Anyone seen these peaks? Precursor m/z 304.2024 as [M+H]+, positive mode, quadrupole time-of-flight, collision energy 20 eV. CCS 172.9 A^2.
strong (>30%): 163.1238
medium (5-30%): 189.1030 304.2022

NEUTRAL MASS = 303.1947
FORMULA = C17H25N3O2
PRECURSOR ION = C17H26N3O2+
RDBE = 7
GROUPS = urea, pyridine, pyrrolidine
SMILES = Cc1cccc(C2CCCN2C(=O)NCC2CCCOC2)n1
NAME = 2-(6-methylpyridin-2-yl)-N-[(oxan-3-yl)methyl]pyrrolidine-1-carboxamide
